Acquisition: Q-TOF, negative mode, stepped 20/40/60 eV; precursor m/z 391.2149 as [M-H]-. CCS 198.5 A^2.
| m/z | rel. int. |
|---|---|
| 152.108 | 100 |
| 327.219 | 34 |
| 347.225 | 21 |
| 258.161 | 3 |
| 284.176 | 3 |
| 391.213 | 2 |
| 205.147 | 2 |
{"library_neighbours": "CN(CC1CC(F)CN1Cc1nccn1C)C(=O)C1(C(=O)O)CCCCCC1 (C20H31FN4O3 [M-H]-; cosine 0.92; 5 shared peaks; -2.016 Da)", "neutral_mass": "392.2224", "formula": "C20H29FN4O3", "fragments": "347.225 C19H28FN4O-, 327.219 C19H27N4O-, 152.108 C9H14NO-", "groups": "carboxylic acid; amide; tertiary amine; pyrrolidine; pyrazole", "smiles": "CN(CC1CC(F)CN1Cc1cnn(C)c1)C(=O)C1(C(=O)O)CC2CCC1C2"}
